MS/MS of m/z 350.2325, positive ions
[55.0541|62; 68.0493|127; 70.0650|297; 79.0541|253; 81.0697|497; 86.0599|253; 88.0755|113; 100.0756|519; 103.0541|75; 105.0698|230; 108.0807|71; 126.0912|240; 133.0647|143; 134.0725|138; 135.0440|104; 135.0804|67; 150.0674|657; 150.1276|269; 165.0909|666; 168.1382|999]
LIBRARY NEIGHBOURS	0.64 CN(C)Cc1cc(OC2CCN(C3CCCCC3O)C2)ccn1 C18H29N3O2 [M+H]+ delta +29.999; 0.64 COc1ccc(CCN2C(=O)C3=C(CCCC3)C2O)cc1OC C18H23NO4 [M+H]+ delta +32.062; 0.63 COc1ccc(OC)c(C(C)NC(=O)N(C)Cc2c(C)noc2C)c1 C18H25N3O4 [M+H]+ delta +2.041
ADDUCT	[M+H]+
FORMULA	C20H31NO4
GROUPS	alcohol; methoxy; tertiary amine; benzene ring; pyrrolidine
SMILES	COc1ccc(CCOC2CCCCC2N2CCC(O)C2)cc1OC
NAME	Vernakalant
INSTRUMENT	Orbitrap ID-X
COLLISION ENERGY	NCE 60
